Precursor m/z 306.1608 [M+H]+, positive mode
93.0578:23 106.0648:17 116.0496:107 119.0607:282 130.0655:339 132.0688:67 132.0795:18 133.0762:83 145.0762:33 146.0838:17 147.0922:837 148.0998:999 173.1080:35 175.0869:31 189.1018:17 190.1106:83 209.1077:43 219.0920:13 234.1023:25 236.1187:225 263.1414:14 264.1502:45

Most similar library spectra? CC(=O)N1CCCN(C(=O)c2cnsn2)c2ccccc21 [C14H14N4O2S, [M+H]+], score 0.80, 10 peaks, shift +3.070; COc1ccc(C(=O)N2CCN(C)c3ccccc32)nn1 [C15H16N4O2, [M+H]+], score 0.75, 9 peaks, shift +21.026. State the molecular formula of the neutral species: C19H19N3O. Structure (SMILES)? CC(=O)N1CCCN(Cc2cccc(C#N)c2)c2ccccc21. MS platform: Bruker timsTOF Pro 2. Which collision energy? 40 eV. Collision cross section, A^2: 166.4.
